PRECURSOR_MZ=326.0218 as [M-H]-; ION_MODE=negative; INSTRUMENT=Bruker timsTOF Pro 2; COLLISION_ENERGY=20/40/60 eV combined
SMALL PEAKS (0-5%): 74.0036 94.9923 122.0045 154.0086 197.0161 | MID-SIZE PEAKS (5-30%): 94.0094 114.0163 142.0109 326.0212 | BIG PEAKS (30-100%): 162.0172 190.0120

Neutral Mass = 327.0289
Precursor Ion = C13H7F3N3O2S-
Fragments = 162.0172 C6H3F3NO-, 142.0109 C6H2F2NO-, 114.0163 C5H2F2N-
Formula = C13H8F3N3O2S
Rdbe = 10
Groups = pyridine, thiophene, trifluoromethyl
Smiles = O=c1c(C(F)(F)F)cccn1Cc1nc(-c2ccsc2)no1
